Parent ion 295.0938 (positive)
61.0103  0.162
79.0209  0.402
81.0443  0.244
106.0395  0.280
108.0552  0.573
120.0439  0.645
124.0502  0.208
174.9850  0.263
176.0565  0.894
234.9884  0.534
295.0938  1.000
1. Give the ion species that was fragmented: [M+H-H2O]+
2. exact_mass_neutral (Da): 312.0971
3. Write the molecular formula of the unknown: C14H12N6O3
4. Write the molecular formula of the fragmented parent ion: C14H11N6O2+
5. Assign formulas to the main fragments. 176.0565 C7H6N5O+, 120.0439 C7H6NO+
6. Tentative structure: Nc1nc(=O)c2nc(CNc3ccc(C(=O)O)cc3)cnc2[nH]1
7. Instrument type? Orbitrap ID-X
8. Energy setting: NCE 20/45/60 merged
